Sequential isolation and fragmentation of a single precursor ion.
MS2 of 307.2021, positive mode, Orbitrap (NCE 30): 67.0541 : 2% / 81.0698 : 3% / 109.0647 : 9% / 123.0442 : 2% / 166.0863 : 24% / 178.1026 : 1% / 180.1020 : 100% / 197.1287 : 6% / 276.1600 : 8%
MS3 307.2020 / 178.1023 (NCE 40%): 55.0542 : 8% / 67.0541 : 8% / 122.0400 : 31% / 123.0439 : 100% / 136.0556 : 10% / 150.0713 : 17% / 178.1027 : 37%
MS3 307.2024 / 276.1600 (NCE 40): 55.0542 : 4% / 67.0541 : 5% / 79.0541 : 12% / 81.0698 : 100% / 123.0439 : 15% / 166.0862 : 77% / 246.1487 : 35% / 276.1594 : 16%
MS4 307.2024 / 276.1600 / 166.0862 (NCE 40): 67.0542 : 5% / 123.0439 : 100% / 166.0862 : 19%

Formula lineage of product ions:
C17H27N2O3+, minus CH5N gives C16H22NO3+, minus C7H10O gives C9H12NO2+
adduct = [M+H]+
formula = C17H26N2O3
smiles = CCc1ccc(C(=O)N2CCN(C)C3(CCOCC3)CC2)o1
